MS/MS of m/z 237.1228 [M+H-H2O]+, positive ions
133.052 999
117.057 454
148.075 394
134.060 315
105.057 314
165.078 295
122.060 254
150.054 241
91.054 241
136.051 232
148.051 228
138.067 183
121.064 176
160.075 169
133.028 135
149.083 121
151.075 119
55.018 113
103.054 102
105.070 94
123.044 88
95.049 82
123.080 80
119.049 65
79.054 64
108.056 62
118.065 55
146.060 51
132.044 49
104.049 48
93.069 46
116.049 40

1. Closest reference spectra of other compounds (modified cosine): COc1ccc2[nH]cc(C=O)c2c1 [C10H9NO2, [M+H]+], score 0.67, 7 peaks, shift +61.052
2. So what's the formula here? C12H18N2O4
3. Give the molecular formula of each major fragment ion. 165.078 C9H11NO2+; 150.054 C8H8NO2+; 148.075 C9H10NO+; 136.051 C8H8O2+; 134.060 C8H8NO+; 133.052 C8H7NO+; 117.057 C8H7N+; 91.054 C7H7+
4. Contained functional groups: amide, alcohol, methoxy, primary amine, benzene ring
5. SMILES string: N(CC(O)c1cc(OC)ccc1OC)C(=O)CN
6. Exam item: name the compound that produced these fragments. midodrine
7. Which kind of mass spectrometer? Orbitrap ID-X
8. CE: NCE 60%
